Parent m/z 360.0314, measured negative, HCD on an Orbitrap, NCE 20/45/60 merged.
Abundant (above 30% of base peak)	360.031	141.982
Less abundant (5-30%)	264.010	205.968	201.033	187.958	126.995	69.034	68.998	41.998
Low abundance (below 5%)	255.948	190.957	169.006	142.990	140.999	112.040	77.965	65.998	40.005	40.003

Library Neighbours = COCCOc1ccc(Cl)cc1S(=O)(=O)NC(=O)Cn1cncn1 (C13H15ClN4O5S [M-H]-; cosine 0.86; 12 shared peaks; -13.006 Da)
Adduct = [M-H]-
Neutral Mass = 361.0387
Formula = C14H16ClNO6S
Precursor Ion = C14H15ClNO6S-
Fragments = 264.010 C9H11ClNO4S-, 205.968 C6H5ClNO3S-, 187.958 C6H3ClNO2S-, 126.995 C6H4ClO-, 69.034 C4H5O-
Smiles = COCCOc1ccc(Cl)cc1S(=O)(=O)NC(=O)C1=COCC1
